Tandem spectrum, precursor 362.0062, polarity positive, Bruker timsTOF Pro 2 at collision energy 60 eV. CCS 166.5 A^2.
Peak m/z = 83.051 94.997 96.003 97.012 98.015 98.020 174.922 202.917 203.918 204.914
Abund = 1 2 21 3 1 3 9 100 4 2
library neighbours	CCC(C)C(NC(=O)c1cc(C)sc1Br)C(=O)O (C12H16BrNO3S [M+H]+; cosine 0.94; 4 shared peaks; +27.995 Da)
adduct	[M+H]+
formula	C13H16BrNO4S
precursor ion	C13H17BrNO4S+
fragments	202.917 C6H4BrOS+; 174.922 C5H4BrS+; 98.020 C5H6S+; 96.003 C5H4S+
smiles	Cc1csc(C(=O)NC2(CC(=O)O)CCOCC2)c1Br
